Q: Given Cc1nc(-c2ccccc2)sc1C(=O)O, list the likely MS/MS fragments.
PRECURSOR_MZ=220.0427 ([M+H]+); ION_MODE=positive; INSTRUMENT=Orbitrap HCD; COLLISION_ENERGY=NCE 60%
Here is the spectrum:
{"moz": [44.9792, 70.9948, 73.0104, 77.0383, 83.0124, 91.0541, 95.0490, 104.0493, 121.0106, 176.0531, 220.0432], "intensity": [100, 22, 57, 3, 3, 3, 4, 84, 9, 24, 4]}
